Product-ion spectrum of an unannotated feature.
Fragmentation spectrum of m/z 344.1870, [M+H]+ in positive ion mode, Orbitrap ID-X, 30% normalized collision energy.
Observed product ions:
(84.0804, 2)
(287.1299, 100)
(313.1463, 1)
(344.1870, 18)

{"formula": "C18H22FN5O", "groups": "amide; tertiary amine; benzene ring; piperazine; pyrimidine; aryl fluoride", "smiles": "Cc1nc(N2CCN(C)CC2)nc(C)c1NC(=O)c1cccc(F)c1", "name": "N-[4,6-dimethyl-2-(4-methylpiperazin-1-yl)pyrimidin-5-yl]-3-fluorobenzamide"}
